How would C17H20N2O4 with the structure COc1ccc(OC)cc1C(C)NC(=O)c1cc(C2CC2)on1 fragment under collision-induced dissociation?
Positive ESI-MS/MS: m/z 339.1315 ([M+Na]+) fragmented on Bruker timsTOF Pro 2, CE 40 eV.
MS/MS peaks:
intense (>30%): 150.0683 [C9H10O2+]; 165.0923 [C10H13O2+]. moderate (5-30%): 105.0705 [C8H9+]. faint (<5%): 77.0382 [C6H5+]; 79.0543 [C6H7+]; 103.0521; 120.0562 [C8H8O+]; 135.0437 [C8H7O2+]; 135.0831 [C9H11O+].
Ion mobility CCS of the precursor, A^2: 192.6
